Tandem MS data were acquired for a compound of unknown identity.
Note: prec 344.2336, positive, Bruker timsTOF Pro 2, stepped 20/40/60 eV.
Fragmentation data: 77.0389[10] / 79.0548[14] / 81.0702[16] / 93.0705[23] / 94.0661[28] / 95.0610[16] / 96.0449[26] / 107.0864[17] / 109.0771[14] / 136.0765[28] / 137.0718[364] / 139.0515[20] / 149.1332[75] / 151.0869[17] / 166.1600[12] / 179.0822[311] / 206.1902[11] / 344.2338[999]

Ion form [M+H]+; neutral M computed as 344.2336 - 1.0073 = 343.2263.
20 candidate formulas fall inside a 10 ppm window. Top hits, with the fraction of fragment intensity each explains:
C20H29N3O2 +1.0 ppm, 99%
C17H30FN3O3 -2.3 ppm, 68%
C15H30ClN7 +3.5 ppm, 93%
C13H26FN9O +5.5 ppm, 66%
C17H33N3O2S -8.8 ppm, 68%
Top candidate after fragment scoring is C20H29N3O2 at +1.0 ppm with RDBE 8.
Reading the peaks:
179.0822 C9H11N2O2+, loss of C11H19N
149.1332 C11H17+, loss of C9H13N3O2
137.0718 C7H9N2O+, loss of C13H21NO
Assigned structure Cc1nc(=O)[nH]c(C)c1CCC(=O)NCC1C2CC3CC(C2)CC1C3; molecular formula C20H29N3O2.
